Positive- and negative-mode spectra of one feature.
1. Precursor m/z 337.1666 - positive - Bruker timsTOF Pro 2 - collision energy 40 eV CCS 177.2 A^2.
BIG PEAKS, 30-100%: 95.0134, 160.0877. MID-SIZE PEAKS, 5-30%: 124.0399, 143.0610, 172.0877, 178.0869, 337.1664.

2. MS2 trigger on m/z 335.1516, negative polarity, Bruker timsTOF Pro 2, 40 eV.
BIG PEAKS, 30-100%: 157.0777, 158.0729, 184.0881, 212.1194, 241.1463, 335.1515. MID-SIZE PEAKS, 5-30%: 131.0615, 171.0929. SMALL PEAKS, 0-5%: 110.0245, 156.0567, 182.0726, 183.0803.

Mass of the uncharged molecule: 336.1593 from 337.1666 as [M+H]+, 336.1589 from 335.1516 as [M-H]-.
Provide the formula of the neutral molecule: C19H20N4O2
Can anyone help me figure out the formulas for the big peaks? from the [M+H]+ precursor, 178.0869 C10H12NO2+, 172.0877 C10H10N3+, 160.0877 C9H10N3+, 124.0399 C6H6NO2+, 95.0134 C5H3O2+
Structure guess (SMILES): Cc1ccc2ncnc(NC3CCN(C(=O)c4ccco4)CC3)c2c1
Compound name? N-[1-(furan-2-carbonyl)piperidin-4-yl]-6-methylquinazolin-4-amine
